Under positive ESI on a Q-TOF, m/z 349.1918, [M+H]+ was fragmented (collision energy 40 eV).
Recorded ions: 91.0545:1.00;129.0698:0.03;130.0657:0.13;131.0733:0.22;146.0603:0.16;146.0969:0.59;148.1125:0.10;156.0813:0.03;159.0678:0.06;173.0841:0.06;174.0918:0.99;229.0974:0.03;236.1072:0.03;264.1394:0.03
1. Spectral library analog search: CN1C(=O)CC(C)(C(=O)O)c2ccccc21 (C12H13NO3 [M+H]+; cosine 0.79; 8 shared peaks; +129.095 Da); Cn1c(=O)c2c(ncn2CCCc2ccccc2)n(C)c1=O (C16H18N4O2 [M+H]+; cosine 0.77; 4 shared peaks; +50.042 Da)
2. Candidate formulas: C22H24N2O2 (+2.1 ppm), C17H25ClN6 (+4.6 ppm), C16H29ClN2O4 (+8.4 ppm); 41 CHNOPSFCl formulas within 10 ppm
3. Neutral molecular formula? C22H24N2O2
4. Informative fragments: 130.0657 = indolylmethyl (quinolinium), 91.0545 = benzyl/tropylium
5. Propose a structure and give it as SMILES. CCOc1cccc2[nH]cc(CC(=O)N(Cc3ccccc3)C3CC3)c12
6. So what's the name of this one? N-benzyl-N-cyclopropyl-2-(4-ethoxy-1H-indol-3-yl)acetamide
